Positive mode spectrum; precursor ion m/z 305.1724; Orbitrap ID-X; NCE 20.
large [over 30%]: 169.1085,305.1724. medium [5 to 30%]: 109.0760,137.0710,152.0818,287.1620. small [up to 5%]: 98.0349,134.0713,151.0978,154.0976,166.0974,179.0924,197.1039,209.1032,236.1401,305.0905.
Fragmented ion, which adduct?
[M+H]+
Exact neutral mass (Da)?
304.1648
Candidate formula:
C14H20N6O2
Compute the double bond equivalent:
8
Detected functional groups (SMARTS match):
amide; pyrazole
Can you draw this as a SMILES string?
Cc1cc(C)n(CC(=O)NCC2CCC(c3ncn[nH]3)O2)n1
